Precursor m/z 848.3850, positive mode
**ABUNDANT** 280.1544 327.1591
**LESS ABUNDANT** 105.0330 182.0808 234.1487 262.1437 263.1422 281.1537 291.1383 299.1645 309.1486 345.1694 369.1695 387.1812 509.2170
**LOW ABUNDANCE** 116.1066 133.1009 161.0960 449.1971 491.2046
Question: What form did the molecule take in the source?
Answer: [M+H]+
Question: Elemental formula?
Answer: C46H57NO14
Question: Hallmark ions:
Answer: 105.0330 = benzoyl
Question: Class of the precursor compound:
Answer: Lipids and lipid-like molecules / Prenol lipids
Question: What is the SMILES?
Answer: CCCCCC(=O)NC(c1ccccc1)C(O)C(=O)OC1CC2(O)C(OC(=O)c3ccccc3)C3C4(OC(C)=O)COC4CC(O)C3(C)C(=O)C(OC(C)=O)C(=C1C)C2(C)C
Question: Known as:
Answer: Taxol C
Question: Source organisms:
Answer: Taxus cuspidata, Taxus baccata, Taxus wallichiana, among others
Question: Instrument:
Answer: Orbitrap ID-X
Question: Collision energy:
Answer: 15% (normalized)
